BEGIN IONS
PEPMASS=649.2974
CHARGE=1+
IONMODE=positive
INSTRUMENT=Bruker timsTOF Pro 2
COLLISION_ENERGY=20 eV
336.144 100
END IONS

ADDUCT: [2M+Na]+
FORMULA: C16H19N5O2
PRECURSOR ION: C32H38N10NaO4+
